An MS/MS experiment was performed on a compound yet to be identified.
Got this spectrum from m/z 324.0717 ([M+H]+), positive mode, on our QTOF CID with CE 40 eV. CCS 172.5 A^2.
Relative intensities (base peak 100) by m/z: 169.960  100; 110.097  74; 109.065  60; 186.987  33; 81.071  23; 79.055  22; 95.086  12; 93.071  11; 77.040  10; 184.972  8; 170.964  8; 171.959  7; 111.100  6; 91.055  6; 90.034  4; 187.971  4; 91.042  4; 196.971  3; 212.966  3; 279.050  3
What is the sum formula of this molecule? C14H18BrN3O. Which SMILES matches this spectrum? O=C(NCc1ccc(Br)cn1)C1NCC12CCCC2.
